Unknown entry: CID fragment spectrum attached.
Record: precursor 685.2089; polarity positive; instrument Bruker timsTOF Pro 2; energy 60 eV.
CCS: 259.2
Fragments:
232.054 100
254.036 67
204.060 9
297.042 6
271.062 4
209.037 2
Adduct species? [2M+Na]+
Based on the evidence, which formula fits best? C15H17N5O2S
Structure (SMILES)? CC(Sc1nncn1-c1ccccc1)C(=O)NC(=O)NC1CC1
